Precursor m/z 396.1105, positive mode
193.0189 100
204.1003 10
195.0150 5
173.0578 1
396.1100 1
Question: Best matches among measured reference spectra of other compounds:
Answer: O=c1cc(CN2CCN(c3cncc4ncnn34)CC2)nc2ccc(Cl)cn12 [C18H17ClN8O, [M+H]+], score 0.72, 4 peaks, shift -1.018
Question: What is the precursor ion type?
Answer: [M+H]+
Question: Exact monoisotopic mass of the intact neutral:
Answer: 395.1028
Question: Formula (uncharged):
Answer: C17H16F3N5OS
Question: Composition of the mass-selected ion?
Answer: C17H17F3N5OS+
Question: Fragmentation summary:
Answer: 204.1003 C10H13F3N+
Question: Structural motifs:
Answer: urea; benzene ring; pyrazole; thiazole; trifluoromethyl
Question: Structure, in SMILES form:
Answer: CC(c1cccc(C(F)(F)F)c1)N(C)C(=O)Nc1c[nH]nc1-c1nccs1
Question: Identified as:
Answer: 1-methyl-3-[3-(1,3-thiazol-2-yl)-1H-pyrazol-4-yl]-1-{1-[3-(trifluoromethyl)phenyl]ethyl}urea
Question: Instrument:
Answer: Bruker timsTOF Pro 2
Question: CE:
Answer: 20 eV
Question: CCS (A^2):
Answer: 185.4
